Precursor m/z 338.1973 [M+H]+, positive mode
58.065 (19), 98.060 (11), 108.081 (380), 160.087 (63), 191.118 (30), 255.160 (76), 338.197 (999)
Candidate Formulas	C15H28FNO6 (-0.1 ppm), C19H31NS2 (+0.7 ppm), C19H23N5O (-0.7 ppm), C16H32FNOS2 (-2.7 ppm), C16H29F2NO2S (+3.9 ppm); 11 CHNOPSFCl formulas within 5 ppm
Formula	C19H23N5O
Smiles	c1c(CN2CC3CN(c4nc5ccccc5n4C)CC3C2)noc1C
Instrument	Orbitrap ID-X
Collision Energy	20% (normalized)
